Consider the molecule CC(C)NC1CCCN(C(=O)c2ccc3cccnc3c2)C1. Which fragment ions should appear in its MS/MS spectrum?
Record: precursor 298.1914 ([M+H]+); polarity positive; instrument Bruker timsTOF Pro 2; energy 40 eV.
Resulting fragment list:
over 30%: 156.045 | 5 to 30%: 128.050 239.118
CCS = 173.8
